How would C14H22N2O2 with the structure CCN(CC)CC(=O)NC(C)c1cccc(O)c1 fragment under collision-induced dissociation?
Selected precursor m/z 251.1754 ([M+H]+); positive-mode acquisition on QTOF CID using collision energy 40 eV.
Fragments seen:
77.040   152 C6H5+ | 86.097   1000 C5H12N+ | 91.055   138 C7H7+ | 93.071   132 C7H9+ | 103.055   238 C8H7+ | 121.066   489 C8H9O+
